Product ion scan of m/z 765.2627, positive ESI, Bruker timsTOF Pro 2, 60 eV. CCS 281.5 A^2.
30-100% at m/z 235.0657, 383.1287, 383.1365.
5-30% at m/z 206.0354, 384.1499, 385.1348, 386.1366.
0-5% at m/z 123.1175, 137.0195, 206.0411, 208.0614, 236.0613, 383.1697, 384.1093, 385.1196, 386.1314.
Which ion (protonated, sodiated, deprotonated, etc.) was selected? [2M+H]+
Molecular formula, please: C20H19FN4OS
Candidate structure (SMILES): Cc1nc(N)c2c(C)c(C(=O)N3CC=C(c4ccccc4F)CC3)sc2n1
